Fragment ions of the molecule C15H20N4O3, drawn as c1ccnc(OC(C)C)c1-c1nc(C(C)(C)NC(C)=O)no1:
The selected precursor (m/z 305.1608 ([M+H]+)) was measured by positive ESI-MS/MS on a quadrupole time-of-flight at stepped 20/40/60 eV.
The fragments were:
94.030 <23> (C5H4NO+)
100.077 <43> (C5H10NO+)
122.025 <100>
203.094 <16> (C10H11N4O+)
204.078 <42> (C10H10N3O2+)
221.104 <21> (C10H13N4O2+)
263.115 <69> (C12H15N4O3+)
305.162 <22> (C15H21N4O3+)
Collision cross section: 168.3
